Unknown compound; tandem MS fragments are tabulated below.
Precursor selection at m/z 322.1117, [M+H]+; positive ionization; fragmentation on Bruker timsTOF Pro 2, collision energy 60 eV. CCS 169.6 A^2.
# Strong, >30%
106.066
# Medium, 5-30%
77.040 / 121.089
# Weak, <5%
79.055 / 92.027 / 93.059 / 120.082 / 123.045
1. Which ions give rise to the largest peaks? 121.089 C8H11N+, 106.066 C7H8N+, 77.040 C6H5+
2. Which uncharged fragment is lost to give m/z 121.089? C8H9O4S
3. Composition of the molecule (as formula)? C16H19NO4S
4. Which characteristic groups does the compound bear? methoxy; aniline nitrogen; sulfonamide; benzene ring
5. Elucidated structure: CCc1ccccc1NS(=O)(=O)c1cc(OC)ccc1OC
